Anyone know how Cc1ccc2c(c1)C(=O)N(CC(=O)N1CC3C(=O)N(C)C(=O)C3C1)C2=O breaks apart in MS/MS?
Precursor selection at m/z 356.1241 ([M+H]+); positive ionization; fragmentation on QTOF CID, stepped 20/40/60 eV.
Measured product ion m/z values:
1) 174.0554 1.00 C10H8NO2+
2) 356.1248 0.10 C18H18N3O5+
3) 147.0443 0.10 C9H7O2+
4) 91.0546 0.06 C7H7+
5) 119.0493 0.04 C8H7O+
6) 155.0819 0.03 C7H11N2O2+
